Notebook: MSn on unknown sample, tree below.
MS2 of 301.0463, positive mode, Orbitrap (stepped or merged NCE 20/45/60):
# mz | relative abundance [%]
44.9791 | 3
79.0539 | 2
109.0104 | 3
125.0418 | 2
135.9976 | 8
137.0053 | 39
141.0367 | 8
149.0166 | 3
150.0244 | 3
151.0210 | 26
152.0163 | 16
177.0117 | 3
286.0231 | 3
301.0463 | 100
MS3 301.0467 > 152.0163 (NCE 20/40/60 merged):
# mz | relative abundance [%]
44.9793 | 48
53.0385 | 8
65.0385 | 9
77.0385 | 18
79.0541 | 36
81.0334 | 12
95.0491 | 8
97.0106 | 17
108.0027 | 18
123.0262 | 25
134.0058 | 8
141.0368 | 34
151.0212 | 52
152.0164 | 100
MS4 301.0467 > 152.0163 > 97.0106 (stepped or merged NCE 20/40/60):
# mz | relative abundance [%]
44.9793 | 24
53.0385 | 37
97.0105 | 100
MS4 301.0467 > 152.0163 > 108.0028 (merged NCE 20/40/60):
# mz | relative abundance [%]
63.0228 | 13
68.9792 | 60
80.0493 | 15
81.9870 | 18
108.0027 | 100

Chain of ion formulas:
C15H13N2OS2+ -(C8H7NS)-> C7H6NOS+ -(C2HNO)-> C5H5S+
C15H13N2OS2+ -(C8H7NS)-> C7H6NOS+ -(CH2NO)-> C6H4S+
Which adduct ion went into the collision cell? [M+H]+. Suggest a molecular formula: C15H12N2OS2. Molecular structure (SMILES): CSc1cccc(C(=O)Nc2ccc3scnc3c2)c1.
